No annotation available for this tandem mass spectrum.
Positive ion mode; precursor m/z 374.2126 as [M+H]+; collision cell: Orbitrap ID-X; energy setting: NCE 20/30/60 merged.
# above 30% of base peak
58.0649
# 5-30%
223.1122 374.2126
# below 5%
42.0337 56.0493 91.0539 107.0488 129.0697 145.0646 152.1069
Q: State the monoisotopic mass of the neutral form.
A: 373.2042
Q: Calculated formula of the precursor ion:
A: C25H28NO2+
Q: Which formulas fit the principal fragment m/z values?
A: 223.1122 C16H15O+; 152.1069 C9H14NO+; 129.0697 C10H9+; 58.0649 C3H8N+; 56.0493 C3H6N+
Q: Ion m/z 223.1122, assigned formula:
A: C16H15O+
Q: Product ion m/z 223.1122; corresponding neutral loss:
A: C9H13NO
Q: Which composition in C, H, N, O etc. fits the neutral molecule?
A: C25H27NO2
Q: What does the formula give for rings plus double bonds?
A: 13
Q: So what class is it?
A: Phenylpropanoids and polyketides / Stilbenes
Q: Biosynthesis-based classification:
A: Shikimates and Phenylpropanoids / Flavonoids / Chalcones
Q: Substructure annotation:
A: phenol; secondary amine; benzene ring
Q: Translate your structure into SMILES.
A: CCC(=C(c1ccc(O)cc1)c1ccc(OCCNC)cc1)c1ccccc1
Q: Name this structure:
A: Endoxifen
